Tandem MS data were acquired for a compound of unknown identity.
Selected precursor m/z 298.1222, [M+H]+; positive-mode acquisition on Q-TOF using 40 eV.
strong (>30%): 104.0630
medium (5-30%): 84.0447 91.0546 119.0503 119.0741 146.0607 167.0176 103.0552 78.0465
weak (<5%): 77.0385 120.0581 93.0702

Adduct [M+H]+ -> M = 298.1222 - 1.0073 = 297.1149 Da
Note: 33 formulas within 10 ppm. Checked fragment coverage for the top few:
C11H13F2N7O -0.1 ppm, 100%
C13H19N3O3S +0.7 ppm, 100%
C8H14F3N7O2 -4.0 ppm, 100%
C18H16FNO2 -5.3 ppm, 100%
Fragment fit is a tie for C13H19N3O3S and C11H13F2N7O. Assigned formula C13H19N3O3S (+0.7 ppm, RDBE 6).
Fragment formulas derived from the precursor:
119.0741 C8H9N+, loss of C5H11N2O3S
119.0503 C8H7O+, loss of C5H13N3O2S
104.0630 C8H8+, loss of C5H12N3O3S
91.0546 C7H7+, loss of C6H13N3O3S; benzyl/tropylium
84.0447 C4H6NO+, loss of C9H14N2O2S
Annotation: S(=O)(=O)(Cc1ccc(CNC(=O)N2CCC2)cc1)NC, C13H19N3O3S
